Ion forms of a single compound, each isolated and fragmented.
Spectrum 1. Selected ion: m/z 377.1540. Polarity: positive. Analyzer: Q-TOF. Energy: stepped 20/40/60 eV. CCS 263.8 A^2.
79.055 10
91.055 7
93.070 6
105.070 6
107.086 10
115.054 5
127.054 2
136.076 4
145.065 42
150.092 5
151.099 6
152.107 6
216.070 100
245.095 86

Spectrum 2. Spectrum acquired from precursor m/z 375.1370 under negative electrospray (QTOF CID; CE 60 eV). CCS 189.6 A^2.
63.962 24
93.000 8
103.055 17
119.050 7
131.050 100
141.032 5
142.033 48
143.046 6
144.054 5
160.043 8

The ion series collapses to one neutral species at 376.1467 from 377.1540 as [M+H]+, 376.1443 from 375.1370 as [M-H]-.
What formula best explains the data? C19H24N2O4S. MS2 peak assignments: from the [M-H]- precursor, 142.033 C6H8NOS-; 131.050 C9H7O-; 103.055 C8H7-; 93.000 C2H5O2S-; 63.962 O2S-. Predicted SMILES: Cc1c(CNC(=O)N2CCCC3(CCS(=O)(=O)C3)C2)oc2ccccc12.
